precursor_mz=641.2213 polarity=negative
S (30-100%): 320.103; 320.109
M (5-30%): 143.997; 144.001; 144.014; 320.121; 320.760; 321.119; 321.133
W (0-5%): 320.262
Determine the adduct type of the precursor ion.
[2M-H]-
Monoisotopic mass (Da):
321.1147
Deduce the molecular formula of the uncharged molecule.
C15H19N3O3S
Structure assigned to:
4-{[3-(2-methoxyphenyl)pyrrolidin-1-yl]sulfonyl}-5-methyl-1H-pyrazole
Candidate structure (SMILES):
COc1ccccc1C1CCN(S(=O)(=O)c2cn[nH]c2C)C1
Instrument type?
Bruker timsTOF Pro 2
Which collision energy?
stepped 20/40/60 eV
Collision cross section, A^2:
242.7
